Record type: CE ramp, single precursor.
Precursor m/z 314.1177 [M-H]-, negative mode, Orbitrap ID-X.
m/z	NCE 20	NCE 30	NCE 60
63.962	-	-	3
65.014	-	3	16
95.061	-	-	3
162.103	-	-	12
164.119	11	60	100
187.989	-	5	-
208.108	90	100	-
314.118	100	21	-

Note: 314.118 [C13H20N3O4S-] is the top peak at low CE, replaced by 164.119 [C9H14N3-] once the energy is high.
1. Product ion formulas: 208.108 C10H14N3O2-; 164.119 C9H14N3-; 162.103 C9H12N3-; 65.014 C3HN2-
2. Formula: C13H21N3O4S
3. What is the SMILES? CCCS(=O)(=O)N1CCCC(c2nc(C(=O)O)c(C)[nH]2)C1
